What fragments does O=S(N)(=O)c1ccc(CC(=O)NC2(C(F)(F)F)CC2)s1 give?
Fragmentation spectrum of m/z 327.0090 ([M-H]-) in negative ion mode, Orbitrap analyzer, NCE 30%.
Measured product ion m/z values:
strong (>30%): 175.9838 [C5H6NO2S2-] 79.9806 [H2NO2S-]
medium (5-30%): 113.0061 94.9956 [C5H3S-] 78.9728 [HNO2S-] 77.9650 [NO2S-]
weak (<5%): 64.9697 [HO2S-] 63.9619 [O2S-] 61.9701 [NOS-]
